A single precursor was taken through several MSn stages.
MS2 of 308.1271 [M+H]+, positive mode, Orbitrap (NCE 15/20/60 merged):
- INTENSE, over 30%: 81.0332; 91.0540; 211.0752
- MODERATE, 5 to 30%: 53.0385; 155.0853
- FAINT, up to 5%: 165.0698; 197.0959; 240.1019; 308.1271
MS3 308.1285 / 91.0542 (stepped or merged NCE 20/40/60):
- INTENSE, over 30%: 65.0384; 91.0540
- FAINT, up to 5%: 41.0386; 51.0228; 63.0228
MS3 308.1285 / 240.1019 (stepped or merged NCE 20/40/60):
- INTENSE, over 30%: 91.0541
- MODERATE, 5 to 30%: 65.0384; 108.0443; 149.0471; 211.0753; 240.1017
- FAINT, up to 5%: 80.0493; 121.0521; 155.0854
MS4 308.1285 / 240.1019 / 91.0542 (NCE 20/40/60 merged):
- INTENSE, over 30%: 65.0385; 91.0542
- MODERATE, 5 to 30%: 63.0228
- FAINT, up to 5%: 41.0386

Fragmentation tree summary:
C19H18NO3+, minus C12H11NO3 gives C7H7+
C19H18NO3+, minus C4H4O gives C15H14NO2+, minus C8H7NO2 gives C7H7+
Elemental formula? C19H17NO3. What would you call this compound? 3-(benzyloxy)-N-(2-furylmethyl)benzamide. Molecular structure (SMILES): O=C(NCc1ccco1)c1cccc(OCc2ccccc2)c1.
